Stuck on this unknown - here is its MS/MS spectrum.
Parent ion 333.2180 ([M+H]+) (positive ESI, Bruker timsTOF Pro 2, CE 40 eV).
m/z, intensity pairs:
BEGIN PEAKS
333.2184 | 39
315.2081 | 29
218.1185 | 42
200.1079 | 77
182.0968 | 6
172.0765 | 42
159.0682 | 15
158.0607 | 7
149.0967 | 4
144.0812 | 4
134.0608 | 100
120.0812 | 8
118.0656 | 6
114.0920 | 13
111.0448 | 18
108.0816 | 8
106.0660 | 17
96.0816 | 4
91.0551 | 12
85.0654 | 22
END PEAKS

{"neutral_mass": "332.2100", "precursor_ion": "C19H29N2O3+", "fragments": "315.2081 C19H27N2O2+; 218.1185 C13H16NO2+; 200.1079 C13H14NO+; 172.0765 C11H10NO+; 134.0608 C8H8NO+; 111.0448 C6H7O2+; 106.0660 C7H8N+; 85.0654 C5H9O+", "neutral_losses": "H2O (water) to 315.2081", "diagnostic_ions": "91.0551 = benzyl/tropylium", "formula": "C19H28N2O3", "rdbe": "7", "groups": "amide; alcohol; tertiary amine; benzene ring; piperidine", "smiles": "O=C(Nc1cccc(CN2CCC(CO)CC2)c1)C1CCCOC1"}
